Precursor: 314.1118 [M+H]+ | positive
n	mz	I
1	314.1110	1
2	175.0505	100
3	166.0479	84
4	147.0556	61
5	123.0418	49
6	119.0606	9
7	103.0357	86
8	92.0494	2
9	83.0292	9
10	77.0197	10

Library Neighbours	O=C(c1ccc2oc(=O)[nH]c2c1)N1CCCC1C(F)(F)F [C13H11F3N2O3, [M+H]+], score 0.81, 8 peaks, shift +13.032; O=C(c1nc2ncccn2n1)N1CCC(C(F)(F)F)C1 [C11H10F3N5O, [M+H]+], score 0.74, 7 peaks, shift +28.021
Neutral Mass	313.1038
Candidate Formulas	C7H14F3N9S (+0.1 ppm), C14H14F3N3O2 (+2.3 ppm), C11H21ClFN3O2S (+5.8 ppm), C11H15N5O6 (+7.3 ppm); 45 CHNOPSFCl formulas within 10 ppm
Formula	C14H14F3N3O2
Smiles	Cn1c(=O)[nH]c2ccc(C(=O)N3CCC(C(F)(F)F)C3)cc21
Instrument	Bruker timsTOF Pro 2
Collision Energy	40 eV
Ccs	169.9
